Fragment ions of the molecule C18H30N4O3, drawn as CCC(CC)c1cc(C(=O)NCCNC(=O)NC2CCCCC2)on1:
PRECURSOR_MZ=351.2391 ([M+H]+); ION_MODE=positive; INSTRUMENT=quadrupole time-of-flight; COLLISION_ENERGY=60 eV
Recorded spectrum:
Mid: 83.0858; 138.0919; 111.0560; 70.0288; 94.0296
High: 72.0446; 139.0507; 68.0132
